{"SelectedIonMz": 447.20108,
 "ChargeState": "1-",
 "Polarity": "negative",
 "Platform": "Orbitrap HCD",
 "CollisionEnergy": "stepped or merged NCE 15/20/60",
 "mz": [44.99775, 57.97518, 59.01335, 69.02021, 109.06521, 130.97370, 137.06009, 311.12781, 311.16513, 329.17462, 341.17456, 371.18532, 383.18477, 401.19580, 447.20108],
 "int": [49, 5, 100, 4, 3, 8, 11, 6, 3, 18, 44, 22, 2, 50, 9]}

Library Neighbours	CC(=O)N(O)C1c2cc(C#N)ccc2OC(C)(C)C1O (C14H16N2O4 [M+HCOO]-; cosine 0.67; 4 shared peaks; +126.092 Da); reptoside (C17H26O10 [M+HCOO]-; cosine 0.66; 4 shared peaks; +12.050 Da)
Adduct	[M+HCOO]-
Neutral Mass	402.2042
Candidate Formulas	C16H35FN2O4S2 (+1.6 ppm), C23H30O6 (-3.4 ppm), C14H32F2N6OS2 (-4.6 ppm); 44 CHNOPSFCl formulas within 5 ppm
Formula	C23H30O6
Precursor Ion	C24H31O8-
Fragments	401.19580 C23H29O6-, 59.01335 C2H3O2-, 44.99775 CHO2-
Smiles	CC(=O)OCC(=O)C1(O)CCC2C3CCC4=CC(=O)CCC4(C)C3C(=O)CC21C
Name	Cortisone acetate
